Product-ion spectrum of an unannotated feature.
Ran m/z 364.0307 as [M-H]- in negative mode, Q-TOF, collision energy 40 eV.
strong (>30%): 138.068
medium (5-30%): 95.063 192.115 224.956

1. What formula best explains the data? C15H16BrN3O3
2. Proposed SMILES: Cc1cc(C(=O)NC(CC(=O)O)c2cccc(Br)c2)n(C)n1
